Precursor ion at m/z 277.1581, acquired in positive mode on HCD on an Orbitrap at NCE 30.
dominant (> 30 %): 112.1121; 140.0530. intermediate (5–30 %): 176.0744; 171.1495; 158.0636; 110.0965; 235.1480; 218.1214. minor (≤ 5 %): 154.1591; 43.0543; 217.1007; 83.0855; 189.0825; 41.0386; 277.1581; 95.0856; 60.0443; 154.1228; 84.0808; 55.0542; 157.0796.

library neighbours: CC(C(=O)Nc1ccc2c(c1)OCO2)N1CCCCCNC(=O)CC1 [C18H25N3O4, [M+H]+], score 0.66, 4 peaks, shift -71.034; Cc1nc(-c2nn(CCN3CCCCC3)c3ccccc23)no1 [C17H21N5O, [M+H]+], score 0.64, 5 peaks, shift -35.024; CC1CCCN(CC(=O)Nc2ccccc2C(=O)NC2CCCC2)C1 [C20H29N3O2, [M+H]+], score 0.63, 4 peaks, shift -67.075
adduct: [M+H]+
neutral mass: 276.1508
candidate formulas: C12H24N2O3S (+0.2 ppm), C12H22ClFN4 (-3.2 ppm), C13H17FN6 (+3.4 ppm); 8 CHNOPSFCl formulas within 5 ppm
formula: C12H24N2O3S
smiles: CCC1CN(S(=O)(=O)C(C)C)CCC1NC(C)=O
